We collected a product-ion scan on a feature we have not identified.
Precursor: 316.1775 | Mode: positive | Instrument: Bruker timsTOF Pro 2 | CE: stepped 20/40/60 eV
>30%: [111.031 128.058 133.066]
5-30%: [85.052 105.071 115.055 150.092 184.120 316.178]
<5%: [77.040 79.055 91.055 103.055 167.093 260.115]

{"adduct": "[M+H]+", "formula": "C16H21N5O2", "smiles": "CC(C)(C)n1cnc(NC(=O)NC2c3ccccc3CC2O)n1"}
